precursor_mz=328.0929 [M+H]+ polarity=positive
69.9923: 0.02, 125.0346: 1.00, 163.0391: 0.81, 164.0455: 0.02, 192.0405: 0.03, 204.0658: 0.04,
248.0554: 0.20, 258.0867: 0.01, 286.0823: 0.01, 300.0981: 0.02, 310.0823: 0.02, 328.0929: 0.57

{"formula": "C16H13N3O5", "fragments": "204.0658 C11H10NO3+, 125.0346 C5H5N2O2+", "smiles": "Cc1cc(NC(=O)c2cc(-c3ccc4c(c3)OCCO4)on2)no1", "instrument": "Orbitrap ID-X", "collision_energy": "20% (normalized)"}
